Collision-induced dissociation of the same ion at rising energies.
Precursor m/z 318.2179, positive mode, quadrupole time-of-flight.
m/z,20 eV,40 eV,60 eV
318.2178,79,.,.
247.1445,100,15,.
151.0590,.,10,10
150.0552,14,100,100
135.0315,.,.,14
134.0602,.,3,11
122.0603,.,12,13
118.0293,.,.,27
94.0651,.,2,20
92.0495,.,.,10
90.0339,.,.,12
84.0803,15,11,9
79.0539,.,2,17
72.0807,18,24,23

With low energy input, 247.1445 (C14H19N2O2+) is the prominent product ion; with high energy input, 150.0552 (C8H8NO2+) is.
Precursor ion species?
[M+H]+
Formula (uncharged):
C18H27N3O2
Annotation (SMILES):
COc1cc(CC(=O)N2CCC(C)(N3CCCC3)CC2)ccn1
